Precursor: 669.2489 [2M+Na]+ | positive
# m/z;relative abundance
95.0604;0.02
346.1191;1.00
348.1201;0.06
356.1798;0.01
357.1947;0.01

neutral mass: 323.1304
formula: C15H21N3O3S
precursor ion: C30H42N6NaO6S2+
groups: aniline nitrogen; sulfonamide; benzene ring
smiles: Cc1noc(C)c1CNc1ccc(S(=O)(=O)NC(C)C)cc1
instrument: Bruker timsTOF Pro 2
collision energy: 20/40/60 eV combined
ccs: 252.3
